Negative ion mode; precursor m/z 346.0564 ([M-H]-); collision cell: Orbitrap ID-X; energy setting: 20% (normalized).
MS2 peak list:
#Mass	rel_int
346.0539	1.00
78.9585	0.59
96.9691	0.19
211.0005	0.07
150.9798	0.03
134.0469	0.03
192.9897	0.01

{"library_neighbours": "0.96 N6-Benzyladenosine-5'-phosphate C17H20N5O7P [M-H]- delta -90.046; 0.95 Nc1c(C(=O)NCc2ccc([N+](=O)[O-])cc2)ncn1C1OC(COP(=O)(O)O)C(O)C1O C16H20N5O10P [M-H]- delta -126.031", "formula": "C10H14N5O7P", "rdbe": "7", "class": "Nucleosides, nucleotides, and analogues > Purine nucleotides > Purine ribonucleotides", "np_class": "Carbohydrates > Nucleosides > Purine nucleos(t)ides", "name": "5'-adenylic acid", "smiles": "Nc1ncnc2c1ncn2C1OC(COP(=O)(O)O)C(O)C1O", "reported_from": "Homo sapiens, Caenorhabditis elegans and 2 more"}
